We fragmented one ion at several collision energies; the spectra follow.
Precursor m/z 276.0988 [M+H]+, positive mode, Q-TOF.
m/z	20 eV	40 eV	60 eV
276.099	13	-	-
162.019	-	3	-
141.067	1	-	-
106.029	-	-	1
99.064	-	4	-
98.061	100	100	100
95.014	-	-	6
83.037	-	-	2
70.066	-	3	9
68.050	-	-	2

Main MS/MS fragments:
98.061 C5H8NO+
Which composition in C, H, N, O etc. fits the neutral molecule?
C13H13N3O4
Structure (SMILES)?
CN1CC(NC(=O)c2cc(-c3ccco3)on2)CC1=O
